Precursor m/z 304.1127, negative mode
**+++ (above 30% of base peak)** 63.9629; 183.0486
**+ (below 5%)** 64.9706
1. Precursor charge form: [M-H]-
2. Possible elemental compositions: C7H21ClFN7OS (-0.4 ppm), C15H19N3O2S (+0.6 ppm), C23H15N (-1.6 ppm), C9H21F2N3O4S (-6.9 ppm), C15H16FN3O3 (+7.9 ppm); 40 CHNOPSFCl formulas within 10 ppm
3. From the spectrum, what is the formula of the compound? C15H19N3O2S
4. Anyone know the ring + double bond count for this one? 8
5. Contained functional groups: sulfone; benzene ring
6. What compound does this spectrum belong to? 3-cyclopropyl-5-[(1-phenylpropanesulfonyl)methyl]-1H-1,2,4-triazole
7. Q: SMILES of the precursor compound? n1[nH]c(CS(=O)(=O)C(CC)c2ccccc2)nc1C1CC1
8. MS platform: Bruker timsTOF Pro 2
9. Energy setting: 20/40/60 eV combined
10. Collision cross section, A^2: 172.5
